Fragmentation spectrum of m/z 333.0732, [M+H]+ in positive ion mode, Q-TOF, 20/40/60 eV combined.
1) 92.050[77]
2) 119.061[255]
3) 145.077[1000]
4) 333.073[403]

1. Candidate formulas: C12H19ClF2O4S (-0.4 ppm), C16H16N2O2S2 (+1.8 ppm), C11H17ClF3N2O2P (-2.7 ppm), C21H10F2O2 (+3.1 ppm), C10H9N10O2P (+3.5 ppm); 95 CHNOPSFCl formulas within 10 ppm
2. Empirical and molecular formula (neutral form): C16H16N2O2S2
3. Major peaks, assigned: 145.077 C9H9N2+; 119.061 C7H7N2+
4. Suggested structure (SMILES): Cc1cccn2cc(CSc3ccccc3S(C)(=O)=O)nc12
